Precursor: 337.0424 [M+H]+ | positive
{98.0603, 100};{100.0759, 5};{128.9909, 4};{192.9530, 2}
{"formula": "C12H14ClFN2O4S", "fragments": "128.9909 C6H3ClF+; 100.0759 C5H10NO+; 98.0603 C5H8NO+", "smiles": "CC1OCCN(S(=O)(=O)c2ccc(F)c(Cl)c2)C1C(N)=O", "instrument": "Bruker timsTOF Pro 2", "collision_energy": "40 eV", "ccs": "167.5"}
